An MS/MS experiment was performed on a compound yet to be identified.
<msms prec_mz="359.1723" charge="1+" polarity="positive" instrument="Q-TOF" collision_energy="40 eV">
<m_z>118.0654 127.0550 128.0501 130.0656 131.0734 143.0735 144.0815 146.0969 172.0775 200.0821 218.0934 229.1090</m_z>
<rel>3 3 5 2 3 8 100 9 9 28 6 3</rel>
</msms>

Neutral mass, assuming [M+H]+: 359.1723 - 1.0073 = 358.1650 Da.
Note: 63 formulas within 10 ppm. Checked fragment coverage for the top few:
C11H22N10O2S +0.6 ppm, 77%
C18H22N4O4 +2.6 ppm, 95%
C16H27FN4S2 -3.1 ppm, 87%
C16H19FN8O -4.4 ppm, 92%
C18H22F4N2O -5.0 ppm, 92%
Preferred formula C18H22N4O4 -- +2.6 ppm, RDBE 10, strongest fragment support.
Diagnostic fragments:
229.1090 C12H13N4O+, loss of C6H10O3
218.0934 C11H12N3O2+, loss of C7H11NO2
200.0821 C11H10N3O+, loss of C7H13NO3
118.0654 C8H8N+, loss of C10H15N3O4
The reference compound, Cc1c(CC(=O)N(CC(=O)O)C2CCOCC2)nnn1-c1ccccc1, has the formula C18H22N4O4.
